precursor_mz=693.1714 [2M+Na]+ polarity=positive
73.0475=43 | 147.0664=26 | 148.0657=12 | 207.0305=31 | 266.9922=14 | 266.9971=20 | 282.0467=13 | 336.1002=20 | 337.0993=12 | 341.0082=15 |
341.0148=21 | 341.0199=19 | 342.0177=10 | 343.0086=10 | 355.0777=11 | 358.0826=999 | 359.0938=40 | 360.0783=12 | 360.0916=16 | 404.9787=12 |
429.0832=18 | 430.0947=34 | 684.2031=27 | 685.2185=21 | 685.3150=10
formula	C15H14FN3O5
precursor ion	C30H28F2N6NaO10+
smiles	Cc1nnc(C2CN(C(=O)c3c(F)ccc4c3OCO4)CCO2)o1
instrument	Bruker timsTOF Pro 2
collision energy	stepped 20/40/60 eV
ccs	240.1
